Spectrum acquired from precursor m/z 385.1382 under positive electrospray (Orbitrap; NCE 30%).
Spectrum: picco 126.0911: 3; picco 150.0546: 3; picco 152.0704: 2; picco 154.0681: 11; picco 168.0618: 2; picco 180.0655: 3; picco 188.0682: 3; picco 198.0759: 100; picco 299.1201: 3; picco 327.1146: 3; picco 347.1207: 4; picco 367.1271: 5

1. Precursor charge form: [M+H]+
2. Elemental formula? C18H19F3N2O4
3. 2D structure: O=C(NCC(O)(c1ccccc1)C(F)(F)F)c1coc(C2CCOCC2)n1
